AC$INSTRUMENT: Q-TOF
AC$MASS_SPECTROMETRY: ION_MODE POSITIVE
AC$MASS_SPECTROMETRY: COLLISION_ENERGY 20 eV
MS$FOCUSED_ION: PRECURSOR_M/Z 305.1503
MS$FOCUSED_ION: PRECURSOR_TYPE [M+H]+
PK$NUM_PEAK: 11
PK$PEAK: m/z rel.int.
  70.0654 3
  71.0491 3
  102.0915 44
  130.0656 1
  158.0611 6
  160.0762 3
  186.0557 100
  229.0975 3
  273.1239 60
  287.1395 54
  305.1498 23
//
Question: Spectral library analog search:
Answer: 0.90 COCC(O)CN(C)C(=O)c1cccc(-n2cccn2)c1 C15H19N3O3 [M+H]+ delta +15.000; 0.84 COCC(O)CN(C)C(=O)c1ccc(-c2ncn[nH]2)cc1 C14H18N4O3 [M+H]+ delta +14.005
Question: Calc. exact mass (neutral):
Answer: 304.1423
Question: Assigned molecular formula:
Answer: C16H20N2O4
Question: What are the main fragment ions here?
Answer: 287.1395 C16H19N2O3+; 273.1239 C15H17N2O3+; 229.0975 C13H13N2O2+; 186.0557 C11H8NO2+; 158.0611 C10H8NO+; 102.0915 C5H12NO+; 70.0654 C4H8N+
Question: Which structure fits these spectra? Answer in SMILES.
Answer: COCC(O)CN(C)C(=O)c1ncoc1-c1ccc(C)cc1
